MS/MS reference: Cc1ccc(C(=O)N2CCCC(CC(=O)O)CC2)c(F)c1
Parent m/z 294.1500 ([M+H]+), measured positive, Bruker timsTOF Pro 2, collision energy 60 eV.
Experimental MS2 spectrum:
<m_z>109.0455 137.0403 83.0301 89.0396</m_z>
<i>999 846 330 38</i>
<label>"C7H6F+" "C8H6FO+" "" ""</label>
